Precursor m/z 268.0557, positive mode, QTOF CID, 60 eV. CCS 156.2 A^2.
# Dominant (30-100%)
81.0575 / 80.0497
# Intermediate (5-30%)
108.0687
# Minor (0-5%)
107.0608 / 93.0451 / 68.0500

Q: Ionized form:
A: [M+H]+
Q: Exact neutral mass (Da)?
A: 267.0478
Q: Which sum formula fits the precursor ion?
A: C11H11FN3O2S+
Q: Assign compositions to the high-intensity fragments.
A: 108.0687 C6H8N2+; 80.0497 C5H6N+
Q: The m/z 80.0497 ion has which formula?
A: C5H6N+
Q: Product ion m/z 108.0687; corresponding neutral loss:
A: C5H3FNO2S
Q: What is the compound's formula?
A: C11H10FN3O2S
Q: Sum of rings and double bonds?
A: 8
Q: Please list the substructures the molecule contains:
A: sulfonamide; pyridine; aryl fluoride
Q: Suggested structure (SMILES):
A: Cc1ccnc(NS(=O)(=O)c2cncc(F)c2)c1
